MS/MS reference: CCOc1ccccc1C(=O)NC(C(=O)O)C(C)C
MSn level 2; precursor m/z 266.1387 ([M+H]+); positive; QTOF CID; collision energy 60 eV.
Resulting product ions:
65.0387 : 36 (C5H5+)
77.0387 : 37 (C6H5+)
91.0540 : 13 (C7H7+)
93.0334 : 80 (C6H5O+)
93.0697 : 4 (C7H9+)
103.0540 : 19 (C8H7+)
121.0288 : 100 (C7H5O2+)
131.0491 : 20 (C9H7O+)
Collision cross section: 159.1
